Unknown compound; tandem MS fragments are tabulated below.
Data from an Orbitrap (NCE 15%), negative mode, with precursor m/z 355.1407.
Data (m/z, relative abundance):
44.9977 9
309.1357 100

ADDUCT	[M+HCOO]-
NEUTRAL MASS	310.1430
PRECURSOR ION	C18H19N4O4-
FRAGMENTS	309.1357 C17H17N4O2-
NEUTRAL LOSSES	CH2O2 (formic acid from the adduct) to 309.1357
FORMULA	C17H18N4O2
RDBE	11
GROUPS	amide; benzene ring; indole
SMILES	[nH]1cc(CCNC(=O)Cn2nc(C)ccc2=O)c2ccccc12
